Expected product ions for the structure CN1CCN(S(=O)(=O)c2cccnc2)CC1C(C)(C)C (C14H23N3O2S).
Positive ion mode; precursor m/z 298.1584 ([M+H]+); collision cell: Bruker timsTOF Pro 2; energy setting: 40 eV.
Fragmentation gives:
99.0919 (999), 78.0340 (374), 185.0383 (299), 199.0537 (173), 141.9961 (143), 228.0804 (131), 98.0971 (122), 70.0654 (88), 85.0763 (72), 112.1124 (71), 83.0858 (63)
CCS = 168.9
